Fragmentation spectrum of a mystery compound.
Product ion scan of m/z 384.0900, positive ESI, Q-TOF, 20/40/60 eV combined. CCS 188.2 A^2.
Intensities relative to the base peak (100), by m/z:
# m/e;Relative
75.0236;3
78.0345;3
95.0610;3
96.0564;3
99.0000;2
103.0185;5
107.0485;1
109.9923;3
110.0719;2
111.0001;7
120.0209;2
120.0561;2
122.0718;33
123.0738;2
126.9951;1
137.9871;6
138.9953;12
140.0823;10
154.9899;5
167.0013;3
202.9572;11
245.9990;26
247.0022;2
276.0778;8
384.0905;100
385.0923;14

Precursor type [M+H]+; M(neutral) = 384.0900 - 1.0073 = 383.0827 Da.
Mass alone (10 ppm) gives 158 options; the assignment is C15H18ClN5O3S, error +2.2 ppm, RDBE 9.
Product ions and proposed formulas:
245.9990 C9H9ClNO3S+, loss of C6H10N4
202.9572 C7H4ClO3S+, loss of C8H15N5
138.9953 C7H4ClO+, loss of C8H15N5O2S
122.0718 C6H8N3+, loss of C9H11ClN2O3S
111.0001 C6H4Cl+, loss of C9H15N5O3S
Rough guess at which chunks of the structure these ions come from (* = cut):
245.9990 *C(=O)c1ccc(Cl)c(S(=O)(=O)N(C)C)c1
202.9572 *C(=O)c1ccc(Cl)c(S(*)(=O)=O)c1
138.9953 *C(=O)c1ccc(Cl)c(*)c1
122.0718 *C1CCc2ncnn2C1
Top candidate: 4-chloro-3-(dimethylsulfamoyl)-N-{5H,6H,7H,8H-[1,2,4]triazolo[1,5-a]pyridin-6-yl}benzamide, C15H18ClN5O3S, SMILES N(C(=O)c1ccc(Cl)c(S(=O)(=O)N(C)C)c1)C1CCc2ncnn2C1
